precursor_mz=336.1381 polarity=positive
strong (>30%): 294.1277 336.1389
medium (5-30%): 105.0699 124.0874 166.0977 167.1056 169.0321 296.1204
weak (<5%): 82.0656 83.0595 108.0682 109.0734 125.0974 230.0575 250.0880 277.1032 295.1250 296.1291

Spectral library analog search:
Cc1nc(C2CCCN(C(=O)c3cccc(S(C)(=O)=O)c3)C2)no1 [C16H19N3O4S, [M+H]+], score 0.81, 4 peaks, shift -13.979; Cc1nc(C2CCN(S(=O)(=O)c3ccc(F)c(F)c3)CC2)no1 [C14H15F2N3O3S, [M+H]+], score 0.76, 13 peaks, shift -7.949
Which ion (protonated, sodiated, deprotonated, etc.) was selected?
[M+H]+
What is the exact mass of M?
335.1304
Formula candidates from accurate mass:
C12H24ClF2NO5 (-0.8 ppm), C16H21N3O3S (+1.4 ppm), C10H24Cl2FN5O2 (+5.1 ppm); 57 CHNOPSFCl formulas within 10 ppm
Best-fit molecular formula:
C16H21N3O3S
Write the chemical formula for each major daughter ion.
294.1277 C14H20N3O2S+; 169.0321 C8H9O2S+; 105.0699 C8H9+
What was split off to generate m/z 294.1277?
C2H2O
Which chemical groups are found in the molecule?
sulfonamide, benzene ring, piperidine
Proposed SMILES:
Cc1ccc(S(=O)(=O)N2CCC(c3noc(C)n3)CC2)c(C)c1
Instrument:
Bruker timsTOF Pro 2
Energy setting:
20 eV
CCS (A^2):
174.0
